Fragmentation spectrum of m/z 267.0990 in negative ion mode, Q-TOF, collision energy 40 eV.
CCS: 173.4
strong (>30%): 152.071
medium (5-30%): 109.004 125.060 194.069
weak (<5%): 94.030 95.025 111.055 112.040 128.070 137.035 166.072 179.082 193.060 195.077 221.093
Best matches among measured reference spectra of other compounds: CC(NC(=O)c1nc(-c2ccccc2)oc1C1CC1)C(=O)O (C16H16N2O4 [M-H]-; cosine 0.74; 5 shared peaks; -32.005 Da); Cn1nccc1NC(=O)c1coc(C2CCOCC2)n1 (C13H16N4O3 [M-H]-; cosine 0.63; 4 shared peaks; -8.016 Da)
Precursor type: [M-H]-
Which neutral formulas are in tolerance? C11H22FO2PS (+0.2 ppm), C18H14F2 (-0.3 ppm), C12H16N2O5 (+1.3 ppm), C10H21FN2OS2 (-6.2 ppm), C13H17FN2OS (+6.4 ppm); 22 CHNOPSFCl formulas within 10 ppm
Determine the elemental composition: C12H16N2O5
Top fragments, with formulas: 195.077 C9H11N2O3-; 194.069 C9H10N2O3-; 152.071 C8H10NO2-; 109.004 C4HN2O2-; 94.030 C5H4NO-
Degree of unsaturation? 6
Propose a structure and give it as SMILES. CC(NC(=O)c1coc(C2CCOCC2)n1)C(=O)O
State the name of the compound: (2R)-2-{[2-(oxan-4-yl)-1,3-oxazol-4-yl]formamido}propanoic acid
